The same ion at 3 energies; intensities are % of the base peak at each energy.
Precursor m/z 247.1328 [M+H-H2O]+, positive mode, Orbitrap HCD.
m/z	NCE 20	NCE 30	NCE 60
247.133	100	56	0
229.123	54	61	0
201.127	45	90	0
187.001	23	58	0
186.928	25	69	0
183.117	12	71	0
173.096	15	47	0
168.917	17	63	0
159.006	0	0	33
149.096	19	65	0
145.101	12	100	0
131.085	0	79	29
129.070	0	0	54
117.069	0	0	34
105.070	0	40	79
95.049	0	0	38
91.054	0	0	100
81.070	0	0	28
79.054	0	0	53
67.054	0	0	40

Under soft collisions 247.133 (C15H19O3+) leads; under hard collisions 91.054 (C7H7+) leads.
- Fragment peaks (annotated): 229.123 C15H17O2+, 201.127 C14H17O+, 183.117 C14H15+, 173.096 C12H13O+, 149.096 C10H13O+, 145.101 C11H13+, 131.085 C10H11+, 129.070 C10H9+
- Proposed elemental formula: C15H20O4
- NPClassifier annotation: Terpenoids > Sesquiterpenoids > Secogermacrane sesquiterpenoids
- Exam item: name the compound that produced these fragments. (4R)-3-methylidene-4-[(E)-3-methyl-4-(4-methyl-5-oxooxolan-2-yl)but-2-enyl]oxolan-2-one
- Write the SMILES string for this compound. C=C1C(=O)OCC1CC=C(C)CC1CC(C)C(=O)O1
